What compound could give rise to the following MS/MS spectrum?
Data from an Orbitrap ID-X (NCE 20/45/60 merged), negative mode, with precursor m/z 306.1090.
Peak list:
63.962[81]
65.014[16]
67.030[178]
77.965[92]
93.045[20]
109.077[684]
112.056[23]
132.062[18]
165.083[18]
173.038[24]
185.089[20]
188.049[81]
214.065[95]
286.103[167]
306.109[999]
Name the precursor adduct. [M-H]-. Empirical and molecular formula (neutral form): C12H19F2N3O2S. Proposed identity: N-(4,4-difluorocyclohexyl)-1-(propan-2-yl)-1H-pyrazole-4-sulfonamide. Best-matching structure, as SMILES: CC(C)n1cc(S(=O)(=O)NC2CCC(F)(F)CC2)cn1.
